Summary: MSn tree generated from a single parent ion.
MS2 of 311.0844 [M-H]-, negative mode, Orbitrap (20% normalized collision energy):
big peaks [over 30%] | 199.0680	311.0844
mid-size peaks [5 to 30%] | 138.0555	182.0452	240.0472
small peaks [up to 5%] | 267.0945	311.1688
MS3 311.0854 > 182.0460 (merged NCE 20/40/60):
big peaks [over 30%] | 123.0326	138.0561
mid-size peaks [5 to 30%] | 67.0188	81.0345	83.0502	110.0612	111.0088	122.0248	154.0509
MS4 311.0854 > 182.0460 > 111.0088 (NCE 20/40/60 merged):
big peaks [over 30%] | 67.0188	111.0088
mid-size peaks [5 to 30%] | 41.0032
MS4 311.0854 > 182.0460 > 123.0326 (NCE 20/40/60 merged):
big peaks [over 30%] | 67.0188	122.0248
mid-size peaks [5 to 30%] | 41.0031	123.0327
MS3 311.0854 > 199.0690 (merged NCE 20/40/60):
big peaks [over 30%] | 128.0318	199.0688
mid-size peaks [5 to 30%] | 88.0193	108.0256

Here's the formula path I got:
C14H13F2N2O4- -(C6H5F2N)-> C8H8NO4- -(C3H5NO)-> C5H3O3-
C14H13F2N2O4- -(C6H5F2N)-> C8H8NO4- -(C2H3O2)-> C6H5NO2-
C14H13F2N2O4- -(C5H4O3)-> C9H9F2N2O-
{"formula": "C14H14F2N2O4", "smiles": "CN(CC(=O)Nc1cc(F)cc(F)c1)C(=O)C1CC1C(=O)O"}
